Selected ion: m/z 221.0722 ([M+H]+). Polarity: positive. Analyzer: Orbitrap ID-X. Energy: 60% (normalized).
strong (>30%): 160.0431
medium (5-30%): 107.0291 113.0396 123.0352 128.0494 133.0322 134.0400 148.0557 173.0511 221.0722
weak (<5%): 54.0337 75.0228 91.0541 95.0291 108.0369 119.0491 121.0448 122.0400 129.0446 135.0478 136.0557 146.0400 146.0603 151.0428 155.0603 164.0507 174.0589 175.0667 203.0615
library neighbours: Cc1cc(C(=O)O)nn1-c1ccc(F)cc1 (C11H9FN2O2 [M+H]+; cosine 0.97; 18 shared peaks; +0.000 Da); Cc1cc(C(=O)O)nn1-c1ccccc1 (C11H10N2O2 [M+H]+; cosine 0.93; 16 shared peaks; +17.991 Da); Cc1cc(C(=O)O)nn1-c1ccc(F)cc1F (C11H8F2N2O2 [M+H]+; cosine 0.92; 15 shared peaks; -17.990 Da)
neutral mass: 220.0648
formula: C11H9FN2O2
precursor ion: C11H10FN2O2+
fragments: 203.0615 C11H8FN2O+, 174.0589 C10H7FN2+, 173.0511 C10H6FN2+, 160.0431 C9H5FN2+, 155.0603 C10H7N2+, 146.0400 C9H5FN+
groups: carboxylic acid, benzene ring, pyrazole, aryl fluoride
smiles: Cc1cc(C(=O)O)nn1-c1cccc(F)c1
name: 1-(3-fluorophenyl)-5-methyl-1H-pyrazole-3-carboxylic acid
